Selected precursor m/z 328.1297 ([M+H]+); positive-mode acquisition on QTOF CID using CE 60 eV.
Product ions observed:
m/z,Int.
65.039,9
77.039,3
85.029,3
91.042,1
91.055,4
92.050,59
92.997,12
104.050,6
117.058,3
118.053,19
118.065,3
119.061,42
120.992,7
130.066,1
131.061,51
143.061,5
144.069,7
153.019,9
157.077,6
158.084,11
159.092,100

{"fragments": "159.092 C10H11N2+, 131.061 C8H7N2+, 119.061 C7H7N2+, 118.053 C7H6N2+, 92.997 C5HO2+", "formula": "C17H17N3O4", "rdbe": "11", "groups": "ester, amide, methoxy, benzene ring, furan, imidazole", "name": "methyl 5-{[1-(1H-1,3-benzodiazol-2-yl)propyl]carbamoyl}furan-3-carboxylate", "smiles": "O(C)C(=O)c1coc(C(=O)NC(CC)c2nc3ccccc3[nH]2)c1"}
